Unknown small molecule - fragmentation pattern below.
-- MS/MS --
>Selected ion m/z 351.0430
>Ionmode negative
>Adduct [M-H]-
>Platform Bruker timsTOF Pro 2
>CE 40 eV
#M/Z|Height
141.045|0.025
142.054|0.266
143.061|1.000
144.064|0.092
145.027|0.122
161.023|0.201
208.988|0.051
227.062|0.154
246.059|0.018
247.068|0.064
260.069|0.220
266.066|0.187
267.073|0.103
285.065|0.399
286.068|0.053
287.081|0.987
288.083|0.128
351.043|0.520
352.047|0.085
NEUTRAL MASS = 352.0493
PRECURSOR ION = C16H10F3N2O2S-
FRAGMENTS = 145.027 C7H4F3-, 143.061 C9H7N2-, 142.054 C9H6N2-
FORMULA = C16H11F3N2O2S
RDBE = 11
GROUPS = aniline nitrogen, sulfonamide, benzene ring, pyridine, trifluoromethyl
SMILES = FC(F)(F)c1cccc(S(=O)(=O)Nc2ccc3ncccc3c2)c1
